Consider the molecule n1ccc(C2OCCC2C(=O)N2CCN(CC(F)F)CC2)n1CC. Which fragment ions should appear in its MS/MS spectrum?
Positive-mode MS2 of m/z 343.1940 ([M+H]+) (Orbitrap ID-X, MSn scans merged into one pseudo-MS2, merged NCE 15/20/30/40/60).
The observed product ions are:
+++ >30%: 135.073 [C5H9F2N2+], 177.083 [C7H11F2N2O+], 343.194 [C16H25F2N4O2+]. ++ 5-30%: 69.033 [C4H5O+], 70.029 [C3H4NO+], 92.030 [C3H4F2N+], 108.062 [C4H8F2N+], 247.125 [C11H17F2N2O2+].
